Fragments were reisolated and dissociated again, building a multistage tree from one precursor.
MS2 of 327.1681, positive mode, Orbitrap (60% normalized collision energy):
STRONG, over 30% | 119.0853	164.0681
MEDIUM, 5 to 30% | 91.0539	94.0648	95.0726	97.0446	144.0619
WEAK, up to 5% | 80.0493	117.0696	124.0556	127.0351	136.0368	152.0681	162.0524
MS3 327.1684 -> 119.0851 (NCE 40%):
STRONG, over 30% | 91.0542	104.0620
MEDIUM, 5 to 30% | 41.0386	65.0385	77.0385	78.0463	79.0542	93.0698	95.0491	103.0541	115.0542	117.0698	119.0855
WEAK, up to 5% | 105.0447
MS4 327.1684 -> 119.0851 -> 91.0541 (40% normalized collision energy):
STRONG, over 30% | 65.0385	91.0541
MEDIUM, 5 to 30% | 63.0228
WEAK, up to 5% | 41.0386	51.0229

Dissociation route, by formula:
C17H22F3N2O+ -(C8H11F3N2O)-> C9H11+ -(C2H4)-> C7H7+
ADDUCT	[M+H]+
FORMULA	C17H21F3N2O
SMILES	CCc1cccc(CC(=O)NCC23CNCC2(C(F)(F)F)C3)c1
